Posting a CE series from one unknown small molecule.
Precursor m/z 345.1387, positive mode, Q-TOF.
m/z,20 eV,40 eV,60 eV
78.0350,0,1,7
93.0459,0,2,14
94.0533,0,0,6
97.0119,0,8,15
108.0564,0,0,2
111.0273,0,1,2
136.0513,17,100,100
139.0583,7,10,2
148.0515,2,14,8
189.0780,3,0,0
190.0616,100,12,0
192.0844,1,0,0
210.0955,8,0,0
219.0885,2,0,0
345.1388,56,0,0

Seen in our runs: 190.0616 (C9H8N3O2+) tops the low-energy scan, 136.0513 (C6H6N3O+) tops the high-energy scan.
Precursor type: [M+H]+
Product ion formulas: 190.0616 C9H8N3O2+, 148.0515 C7H6N3O+, 136.0513 C6H6N3O+
MolecularFormula: C17H20N4O2S
Chemical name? N-[2-methyl-2-(thiophen-2-yl)propyl]-3-{3-oxo-2H,3H-[1,2,4]triazolo[4,3-a]pyridin-2-yl}propanamide
Give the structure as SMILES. CC(C)(CNC(=O)CCn1nc2ccccn2c1=O)c1cccs1
